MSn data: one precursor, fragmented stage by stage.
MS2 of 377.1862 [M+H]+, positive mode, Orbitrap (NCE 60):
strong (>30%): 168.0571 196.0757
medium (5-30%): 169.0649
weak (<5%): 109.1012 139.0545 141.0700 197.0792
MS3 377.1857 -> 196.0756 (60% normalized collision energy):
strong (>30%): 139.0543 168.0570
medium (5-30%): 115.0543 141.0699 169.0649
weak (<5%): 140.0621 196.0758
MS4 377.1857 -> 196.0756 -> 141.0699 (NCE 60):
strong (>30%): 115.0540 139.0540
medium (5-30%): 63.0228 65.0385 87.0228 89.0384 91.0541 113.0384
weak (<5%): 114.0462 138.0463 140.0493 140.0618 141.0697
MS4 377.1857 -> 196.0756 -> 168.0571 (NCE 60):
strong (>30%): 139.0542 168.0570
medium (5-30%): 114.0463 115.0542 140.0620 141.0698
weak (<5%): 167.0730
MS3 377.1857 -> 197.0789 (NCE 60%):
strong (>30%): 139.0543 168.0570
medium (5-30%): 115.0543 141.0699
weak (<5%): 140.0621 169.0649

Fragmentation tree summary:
C23H25N2O3+ -(C10H15NO2)-> C13H10NO+ -(C2HNO)-> C11H9+
C23H25N2O3+ -(C10H15NO2)-> C13H10NO+ -(CH2N)-> C12H8O+
Chemical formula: C23H24N2O3
Resolved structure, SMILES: C1(=O)N(CNc2ccc3c(c2)oc2ccccc23)C(=O)C2CCC1(C)C2(C)C
